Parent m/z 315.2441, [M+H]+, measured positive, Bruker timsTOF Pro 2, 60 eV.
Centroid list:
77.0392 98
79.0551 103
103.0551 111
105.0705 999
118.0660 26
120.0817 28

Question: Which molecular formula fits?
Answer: C20H30N2O
Question: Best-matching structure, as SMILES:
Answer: CC(NCc1ccccc1CN1CCCC1=O)C1CCCCC1
